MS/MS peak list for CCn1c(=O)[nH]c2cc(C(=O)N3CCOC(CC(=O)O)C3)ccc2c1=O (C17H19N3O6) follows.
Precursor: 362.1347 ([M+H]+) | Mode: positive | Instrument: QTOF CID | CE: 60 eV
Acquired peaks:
78.035	7	C5H4N+
90.034	25	C6H4N+
105.045	81
106.029	32	C6H4NO+
118.029	100	C7H4NO+
133.040	88	C7H5N2O+
161.035	91	C8H5N2O2+
161.071	76	C9H9N2O+
189.067	60	C10H9N2O2+
217.062	21	C11H9N2O3+
Collision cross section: 186.6
